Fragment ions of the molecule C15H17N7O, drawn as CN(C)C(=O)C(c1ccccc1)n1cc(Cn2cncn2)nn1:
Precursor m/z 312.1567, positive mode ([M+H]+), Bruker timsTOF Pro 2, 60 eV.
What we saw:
72.045   7 [C3H6NO+], 77.039   3 [C6H5+], 91.055   27 [C7H7+], 106.066   2, 115.055   3, 118.066   27 [C8H8N+], 134.097   100 [C9H12N+]
Ion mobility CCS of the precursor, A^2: 177.5
